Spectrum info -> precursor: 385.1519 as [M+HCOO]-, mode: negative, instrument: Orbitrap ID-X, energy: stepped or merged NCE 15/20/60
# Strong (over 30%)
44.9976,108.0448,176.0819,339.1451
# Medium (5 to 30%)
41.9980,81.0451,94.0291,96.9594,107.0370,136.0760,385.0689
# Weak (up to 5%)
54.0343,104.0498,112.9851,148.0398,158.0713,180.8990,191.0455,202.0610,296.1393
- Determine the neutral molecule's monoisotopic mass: 340.1535
- Formula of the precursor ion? C19H21N4O5-
- What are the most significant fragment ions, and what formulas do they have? 339.1451 C18H19N4O3-; 108.0448 C6H6NO-; 81.0451 C4H5N2-; 41.9980 CNO-
- Suggest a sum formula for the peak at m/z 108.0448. C6H6NO-
- Neutral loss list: CH2O2 (formic acid from the adduct) to 339.1451
- Substructure-indicative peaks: 41.9980 = cyanate
- Which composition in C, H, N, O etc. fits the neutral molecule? C18H20N4O3
- Total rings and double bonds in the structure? 11
- Functional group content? urea, benzene ring, furan, pyrazole
- Which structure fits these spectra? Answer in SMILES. CCOc1ccccc1NC(=O)NCc1ccc(-c2ccnn2C)o1
